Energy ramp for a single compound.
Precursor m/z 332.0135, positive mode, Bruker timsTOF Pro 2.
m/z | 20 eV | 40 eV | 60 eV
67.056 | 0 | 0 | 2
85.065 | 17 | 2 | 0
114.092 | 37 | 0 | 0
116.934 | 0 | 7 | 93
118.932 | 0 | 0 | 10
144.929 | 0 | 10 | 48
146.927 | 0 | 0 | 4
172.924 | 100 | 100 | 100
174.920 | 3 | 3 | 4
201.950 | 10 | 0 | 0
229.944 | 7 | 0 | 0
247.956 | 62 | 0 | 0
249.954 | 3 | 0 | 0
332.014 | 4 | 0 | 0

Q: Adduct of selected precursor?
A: [M+H]+
Q: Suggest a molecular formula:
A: C12H14BrNO5
Q: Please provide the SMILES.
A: O=C(O)CN(C(=O)c1coc(Br)c1)C1CCOCC1
